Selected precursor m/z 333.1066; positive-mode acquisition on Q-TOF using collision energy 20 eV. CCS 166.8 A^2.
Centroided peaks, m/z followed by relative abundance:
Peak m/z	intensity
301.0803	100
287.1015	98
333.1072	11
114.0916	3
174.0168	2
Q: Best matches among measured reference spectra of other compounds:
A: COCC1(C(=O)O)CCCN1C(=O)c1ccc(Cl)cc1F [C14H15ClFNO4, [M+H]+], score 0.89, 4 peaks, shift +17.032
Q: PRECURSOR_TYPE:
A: [M+H]+
Q: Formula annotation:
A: C14H15F3N2O4
Q: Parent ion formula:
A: C14H16F3N2O4+
Q: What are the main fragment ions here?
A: 301.0803 C13H12F3N2O3+; 287.1015 C13H14F3N2O2+; 114.0916 C6H12NO+
Q: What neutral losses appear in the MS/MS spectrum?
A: CH4O (methanol) to 301.0803; CH2O2 (formic acid (or H2O + CO)) to 287.1015
Q: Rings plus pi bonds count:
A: 7
Q: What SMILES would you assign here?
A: COCC1(C(=O)O)CCCN1C(=O)c1ccc(C(F)(F)F)cn1
